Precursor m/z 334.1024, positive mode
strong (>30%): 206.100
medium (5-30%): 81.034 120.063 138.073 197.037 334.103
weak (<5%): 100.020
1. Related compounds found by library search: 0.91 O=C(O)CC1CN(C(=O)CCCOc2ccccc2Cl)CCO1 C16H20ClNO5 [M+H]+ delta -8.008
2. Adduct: [M+H]+
3. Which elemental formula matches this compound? C15H18ClF2NO3
4. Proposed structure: C(=O)(CCCOc1ccccc1Cl)N1CC(F)(F)CC1CO
5. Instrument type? Bruker timsTOF Pro 2
6. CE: stepped 20/40/60 eV
7. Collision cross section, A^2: 170.5
